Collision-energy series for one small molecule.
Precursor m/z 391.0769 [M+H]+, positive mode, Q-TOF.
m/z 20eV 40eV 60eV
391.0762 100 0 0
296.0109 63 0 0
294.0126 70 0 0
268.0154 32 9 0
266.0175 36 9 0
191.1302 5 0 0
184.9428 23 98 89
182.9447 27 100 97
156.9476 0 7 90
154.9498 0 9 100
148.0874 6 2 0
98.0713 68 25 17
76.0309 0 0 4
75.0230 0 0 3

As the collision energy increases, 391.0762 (C17H20BrN4O2+) gives way to 154.9498 (C6H4Br+) as the dominant ion.
Q: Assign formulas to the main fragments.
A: 294.0126 C13H13BrNO2+, 266.0175 C12H13BrNO+, 182.9447 C7H4BrO+, 154.9498 C6H4Br+, 98.0713 C4H8N3+
Q: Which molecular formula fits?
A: C17H19BrN4O2
Q: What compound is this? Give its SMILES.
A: Cn1ccc(NC(=O)C2CCN(C(=O)c3ccc(Br)cc3)CC2)n1
Q: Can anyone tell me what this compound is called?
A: 1-(4-bromobenzoyl)-N-(1-methyl-1H-pyrazol-3-yl)piperidine-4-carboxamide
